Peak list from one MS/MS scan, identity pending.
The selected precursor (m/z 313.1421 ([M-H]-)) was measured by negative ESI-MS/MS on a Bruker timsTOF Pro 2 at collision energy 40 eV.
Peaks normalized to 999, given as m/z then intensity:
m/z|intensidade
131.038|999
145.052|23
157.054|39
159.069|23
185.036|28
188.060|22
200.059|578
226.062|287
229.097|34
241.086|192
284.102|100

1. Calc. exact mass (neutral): 314.1491
2. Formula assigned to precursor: C15H17N6O2-
3. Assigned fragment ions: 284.102 C13H12N6O2-, 241.086 C11H9N6O-, 229.097 C13H13N2O2-
4. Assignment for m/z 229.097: C13H13N2O2-
5. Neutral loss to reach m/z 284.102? C2H5
6. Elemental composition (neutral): C15H18N6O2
7. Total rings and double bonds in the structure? 10
8. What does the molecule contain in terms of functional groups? amide, benzene ring, indole
9. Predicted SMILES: CCOc1ccc2cc(C(=O)NC(C)c3nnnn3C)[nH]c2c1
